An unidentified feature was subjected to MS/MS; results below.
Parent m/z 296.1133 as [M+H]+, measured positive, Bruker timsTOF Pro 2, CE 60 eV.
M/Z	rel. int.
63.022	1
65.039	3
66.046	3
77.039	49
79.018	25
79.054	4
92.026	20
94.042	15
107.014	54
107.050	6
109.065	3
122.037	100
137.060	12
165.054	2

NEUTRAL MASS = 295.1056
PRECURSOR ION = C14H18NO6+
FORMULA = C14H17NO6
RDBE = 7
GROUPS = carboxylic acid; amide; methoxy; benzene ring; morpholine
SMILES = COc1cc(OC)cc(C(=O)N2CCOC(C(=O)O)C2)c1
NAME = 4-(3,5-dimethoxybenzoyl)morpholine-2-carboxylic acid
